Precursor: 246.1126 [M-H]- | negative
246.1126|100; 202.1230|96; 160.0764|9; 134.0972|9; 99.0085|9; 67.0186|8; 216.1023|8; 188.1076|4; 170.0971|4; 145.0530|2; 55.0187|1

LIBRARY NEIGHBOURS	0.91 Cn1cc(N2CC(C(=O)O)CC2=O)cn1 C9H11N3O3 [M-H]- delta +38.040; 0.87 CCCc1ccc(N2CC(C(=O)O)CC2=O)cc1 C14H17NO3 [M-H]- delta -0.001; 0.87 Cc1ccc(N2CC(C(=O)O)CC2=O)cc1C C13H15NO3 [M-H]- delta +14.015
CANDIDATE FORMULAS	C9H18ClN5O (-0.5 ppm), C9H17F4NO2 (+1.4 ppm), C7H14FN7O2 (+2.3 ppm), C14H17NO3 (-3.9 ppm); 6 CHNOPSFCl formulas within 5 ppm
FORMULA	C14H17NO3
FRAGMENTS	216.1023 C13H14NO2-, 202.1230 C13H16NO-, 188.1076 C12H14NO-, 170.0971 C12H12N-, 160.0764 C10H10NO-, 134.0972 C9H12N-, 99.0085 C4H3O3-, 67.0186 C4H3O-
RDBE	7
SMILES	Cc1cc(C)c(N2CC(C(=O)O)CC2=O)c(C)c1
INSTRUMENT	Orbitrap ID-X, MSn scans merged into one pseudo-MS2
COLLISION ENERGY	stepped or merged NCE 20/30/40/60
